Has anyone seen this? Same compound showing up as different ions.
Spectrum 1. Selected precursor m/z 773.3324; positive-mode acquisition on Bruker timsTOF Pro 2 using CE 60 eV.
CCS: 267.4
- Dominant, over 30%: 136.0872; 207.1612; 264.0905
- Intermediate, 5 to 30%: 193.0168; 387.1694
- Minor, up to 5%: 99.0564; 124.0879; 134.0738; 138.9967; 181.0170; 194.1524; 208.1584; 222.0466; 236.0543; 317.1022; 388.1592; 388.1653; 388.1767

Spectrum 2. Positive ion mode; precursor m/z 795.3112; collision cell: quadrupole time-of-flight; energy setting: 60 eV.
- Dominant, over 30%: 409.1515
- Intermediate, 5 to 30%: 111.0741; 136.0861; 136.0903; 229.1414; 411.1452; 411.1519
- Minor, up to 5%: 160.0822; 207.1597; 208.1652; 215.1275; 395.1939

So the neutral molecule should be 386.1626 from 773.3324 as [2M+H]+; 386.1610 from 795.3112 as [2M+Na]+.
Determine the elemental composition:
C19H23ClN6O
Which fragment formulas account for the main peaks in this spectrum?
from the [2M+H]+ precursor, 387.1694 C19H24ClN6O+; 264.0905 C13H15ClN3O+; 207.1612 C11H19N4+; 193.0168 C9H6ClN2O+; 136.0872 C7H10N3+
Proposed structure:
CCCN(Cc1nnc(-c2ccccc2Cl)o1)Cc1nnc(C2CC2)n1C
